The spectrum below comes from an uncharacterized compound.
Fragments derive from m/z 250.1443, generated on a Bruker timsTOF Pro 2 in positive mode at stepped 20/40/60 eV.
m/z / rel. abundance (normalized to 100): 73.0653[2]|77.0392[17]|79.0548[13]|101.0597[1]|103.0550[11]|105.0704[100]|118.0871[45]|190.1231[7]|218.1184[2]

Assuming [M+H]+, what neutral mass results? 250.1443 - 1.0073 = 249.1370 Da.
Mass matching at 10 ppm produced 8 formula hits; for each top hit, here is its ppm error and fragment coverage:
C14H19NO3 +2.1 ppm, 100%
C12H16FN5 -7.8 ppm, 75%
C7H16FN7O2 +8.3 ppm, 91%
Top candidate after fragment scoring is C14H19NO3 at +2.1 ppm with RDBE 6.
Peak-by-peak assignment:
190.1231 C12H16NO+, loss of C2H4O2
118.0871 C5H12NO2+, loss of C9H8O
105.0704 C8H9+, loss of C6H11NO3
103.0550 C8H7+, loss of C6H13NO3
79.0548 C6H7+, loss of C8H13NO3
77.0392 C6H5+, loss of C8H15NO3; phenyl
Here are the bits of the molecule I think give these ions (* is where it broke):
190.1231 *C(C)(C)NC(=O)Cc1ccccc1C
118.0871 *NC(C)(C)C(=O)OC
105.0704 *Cc1ccccc1C
103.0550 *Cc1ccccc1C
Identified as methyl 2-methyl-2-[2-(2-methylphenyl)acetamido]propanoate (C14H19NO3); SMILES: COC(=O)C(C)(C)NC(=O)Cc1ccccc1C
